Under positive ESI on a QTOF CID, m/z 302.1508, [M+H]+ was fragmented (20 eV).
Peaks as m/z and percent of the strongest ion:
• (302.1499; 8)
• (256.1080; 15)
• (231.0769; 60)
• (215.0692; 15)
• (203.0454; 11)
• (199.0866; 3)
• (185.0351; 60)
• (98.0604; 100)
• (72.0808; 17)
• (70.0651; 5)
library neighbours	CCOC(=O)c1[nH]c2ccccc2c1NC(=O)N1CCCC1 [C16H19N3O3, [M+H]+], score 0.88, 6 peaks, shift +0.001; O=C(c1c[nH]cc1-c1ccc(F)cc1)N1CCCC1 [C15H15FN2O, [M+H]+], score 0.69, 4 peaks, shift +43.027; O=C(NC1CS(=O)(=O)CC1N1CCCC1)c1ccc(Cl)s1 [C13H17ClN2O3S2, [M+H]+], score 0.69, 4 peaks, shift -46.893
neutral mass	301.1426
candidate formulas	C11H22F3N3OS (-0.1 ppm), C16H19N3O3 (+2.9 ppm), C8H24ClN7OS (-5.4 ppm), C12H23F3NO2P (+5.6 ppm); 30 CHNOPSFCl formulas within 10 ppm
formula	C16H19N3O3
precursor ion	C16H20N3O3+
fragments	256.1080 C14H14N3O2+, 231.0769 C12H11N2O3+, 203.0454 C10H7N2O3+, 185.0351 C10H5N2O2+, 98.0604 C5H8NO+, 72.0808 C4H10N+, 70.0651 C4H8N+
smiles	C=CCN(C)C(=O)Nc1c(C(=O)OCC)[nH]c2ccccc12
